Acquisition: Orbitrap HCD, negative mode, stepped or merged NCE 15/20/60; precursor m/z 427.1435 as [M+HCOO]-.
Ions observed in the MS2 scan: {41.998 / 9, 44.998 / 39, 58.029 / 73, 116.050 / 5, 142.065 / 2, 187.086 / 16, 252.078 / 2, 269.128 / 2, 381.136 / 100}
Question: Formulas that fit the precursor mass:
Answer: C19H26O6S (+0.8 ppm), C22H23ClN2O2 (+1.3 ppm), C12H24ClFN8OS (-3.5 ppm); 58 CHNOPSFCl formulas within 5 ppm
Question: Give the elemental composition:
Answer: C22H23ClN2O2
Question: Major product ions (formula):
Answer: 381.136 C22H22ClN2O2-; 41.998 CNO-
Question: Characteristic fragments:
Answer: 41.998 = cyanate
Question: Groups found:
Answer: amide, alcohol, benzene ring, indole, piperidine, aryl chloride
Question: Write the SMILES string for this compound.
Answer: C1CC(O)(c2ccc(Cl)cc2)CCN1C(=O)CCc1c[nH]c2ccccc12
